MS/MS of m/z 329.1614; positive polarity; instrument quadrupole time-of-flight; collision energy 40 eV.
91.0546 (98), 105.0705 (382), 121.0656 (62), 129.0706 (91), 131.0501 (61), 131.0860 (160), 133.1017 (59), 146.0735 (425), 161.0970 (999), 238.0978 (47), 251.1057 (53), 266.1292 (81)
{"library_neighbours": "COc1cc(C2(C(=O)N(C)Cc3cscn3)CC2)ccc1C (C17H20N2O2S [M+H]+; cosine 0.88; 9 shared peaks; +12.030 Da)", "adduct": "[M+H]+", "formula": "C17H20N4O3", "groups": "amide, methoxy, benzene ring, pyrazole", "smiles": "COc1cc(C2(C(=O)Nc3ccn(CC(N)=O)n3)CC2)ccc1C", "name": "N-[1-(carbamoylmethyl)-1H-pyrazol-3-yl]-1-(3-methoxy-4-methylphenyl)cyclopropane-1-carboxamide"}
